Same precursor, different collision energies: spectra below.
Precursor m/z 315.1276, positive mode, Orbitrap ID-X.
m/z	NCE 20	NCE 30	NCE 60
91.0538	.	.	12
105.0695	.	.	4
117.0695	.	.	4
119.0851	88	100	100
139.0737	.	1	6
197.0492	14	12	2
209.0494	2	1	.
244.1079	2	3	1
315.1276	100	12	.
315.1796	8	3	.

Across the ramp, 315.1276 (C16H19N4OS+) is the base peak at the low end and 119.0851 (C9H11+) at the high end.
adduct	[M+H]+
formula	C16H18N4OS
smiles	Cc1ccc(C)c(CSc2n[nH]c3nc(=O)c(C)c(C)n23)c1
